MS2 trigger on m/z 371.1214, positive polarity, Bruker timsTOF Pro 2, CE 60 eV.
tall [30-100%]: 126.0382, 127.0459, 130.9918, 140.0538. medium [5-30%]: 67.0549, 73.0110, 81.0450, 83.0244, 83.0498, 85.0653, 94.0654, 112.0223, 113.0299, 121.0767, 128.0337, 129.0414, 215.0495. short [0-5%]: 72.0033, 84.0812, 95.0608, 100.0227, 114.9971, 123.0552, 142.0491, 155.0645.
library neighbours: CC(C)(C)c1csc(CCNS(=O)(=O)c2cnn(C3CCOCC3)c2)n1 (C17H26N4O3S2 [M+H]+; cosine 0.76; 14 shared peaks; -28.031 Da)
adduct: [M+H]+
candidate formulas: C15H20ClFN6S (-0.4 ppm), C15H22N4O3S2 (+2.1 ppm), C20H16F6 (-4.0 ppm), C16H15FN8S (+4.5 ppm), C19H24ClFO2S (-7.7 ppm); 124 CHNOPSFCl formulas within 10 ppm
formula: C15H22N4O3S2
fragments: 140.0538 C7H10NS+; 130.9918 C3H3N2O2S+; 127.0459 C6H9NS+; 126.0382 C6H8NS+; 121.0767 C7H9N2+; 113.0299 C5H7NS+; 112.0223 C5H6NS+; 67.0549 C5H7+
smiles: Cc1csc(C(C)CNS(=O)(=O)c2cnn(C3CCOCC3)c2)n1
